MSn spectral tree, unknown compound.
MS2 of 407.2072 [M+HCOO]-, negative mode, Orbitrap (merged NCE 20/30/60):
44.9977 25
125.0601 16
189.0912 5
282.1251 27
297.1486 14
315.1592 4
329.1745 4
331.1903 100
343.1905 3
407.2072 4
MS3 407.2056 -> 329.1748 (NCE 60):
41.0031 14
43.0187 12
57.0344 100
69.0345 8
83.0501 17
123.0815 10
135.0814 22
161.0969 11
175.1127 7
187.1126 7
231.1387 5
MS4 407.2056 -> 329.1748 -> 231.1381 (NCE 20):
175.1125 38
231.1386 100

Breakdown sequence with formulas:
C22H31O7- -(C2H6O3)-> C20H25O4- -(C5H6O2)-> C15H19O2-
{"formula": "C21H30O5", "class": "Lipids and lipid-like molecules > Steroids and steroid derivatives > Hydroxysteroids", "np_class": "Terpenoids / Steroids", "smiles": "CC12CCC(=O)C=C1CCC1C2C(O)CC2(C)C1CCC2(O)C(=O)CO", "name": "hydrocortisone"}
